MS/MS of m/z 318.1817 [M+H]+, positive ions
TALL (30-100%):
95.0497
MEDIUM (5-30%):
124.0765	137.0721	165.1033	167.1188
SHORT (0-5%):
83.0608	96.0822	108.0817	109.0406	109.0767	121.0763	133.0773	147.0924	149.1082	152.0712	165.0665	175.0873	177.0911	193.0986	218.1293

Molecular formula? C17H23N3O3
Which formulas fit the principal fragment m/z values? 193.0986 C10H13N2O2+; 175.0873 C10H11N2O+; 167.1188 C9H15N2O+; 165.1033 C9H13N2O+; 149.1082 C9H13N2+; 137.0721 C7H9N2O+; 124.0765 C7H10NO+; 95.0497 C6H7O+
Which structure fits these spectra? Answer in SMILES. C(=O)(C1CCCOC1c1ccnn1C)N(C)Cc1ccc(C)o1
Instrument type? Bruker timsTOF Pro 2
Collision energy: 40 eV
Collision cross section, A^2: 172.6
